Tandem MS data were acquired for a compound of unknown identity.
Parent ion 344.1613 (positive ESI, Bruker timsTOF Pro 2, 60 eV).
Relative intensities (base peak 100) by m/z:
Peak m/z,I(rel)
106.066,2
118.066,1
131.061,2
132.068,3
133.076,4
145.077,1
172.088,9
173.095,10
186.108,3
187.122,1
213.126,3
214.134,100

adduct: [M+H]+
precursor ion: C18H22N3O4+
fragments: 214.134 C13H16N3+; 172.088 C10H10N3+
formula: C18H21N3O4
smiles: COC(C)(C(=O)O)C(=O)Nc1cccc(-c2cn3c(n2)CCCC3)c1
name: 2-[(3-{5H,6H,7H,8H-imidazo[1,2-a]pyridin-2-yl}phenyl)carbamoyl]-2-methoxy-2-methylacetic acid
